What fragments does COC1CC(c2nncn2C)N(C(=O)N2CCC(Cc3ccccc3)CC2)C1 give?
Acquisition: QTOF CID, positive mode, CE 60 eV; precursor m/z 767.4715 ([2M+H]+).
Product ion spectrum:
Large [>30%]	202.123 [C13H16NO+], 209.104 [C9H13N4O2+]
Medium [5-30%]	110.072 [C5H8N3+], 285.172, 301.192 [C18H25N2O2+], 384.240 [C21H30N5O2+]
Small [<5%]	91.055 [C7H7+], 117.070 [C9H9+], 159.118 [C12H15+]
Ion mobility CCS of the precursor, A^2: 276.8
